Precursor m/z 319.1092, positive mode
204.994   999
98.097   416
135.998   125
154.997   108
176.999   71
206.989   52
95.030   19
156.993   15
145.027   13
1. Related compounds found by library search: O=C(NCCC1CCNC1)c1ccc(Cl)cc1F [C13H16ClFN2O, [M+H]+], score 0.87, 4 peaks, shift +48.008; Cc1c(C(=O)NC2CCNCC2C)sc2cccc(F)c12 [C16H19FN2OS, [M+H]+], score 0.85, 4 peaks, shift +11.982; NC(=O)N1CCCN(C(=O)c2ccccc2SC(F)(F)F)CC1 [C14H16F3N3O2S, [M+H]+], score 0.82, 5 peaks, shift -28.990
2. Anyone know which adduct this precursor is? [M+H]+
3. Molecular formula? C14H17F3N2OS
4. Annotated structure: c1(C(=O)NCC2CCNCC2)ccccc1SC(F)(F)F
5. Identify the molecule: N-[(piperidin-4-yl)methyl]-2-[(trifluoromethyl)sulfanyl]benzamide
6. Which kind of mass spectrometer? Bruker timsTOF Pro 2
7. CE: 40 eV
8. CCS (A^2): 165.7
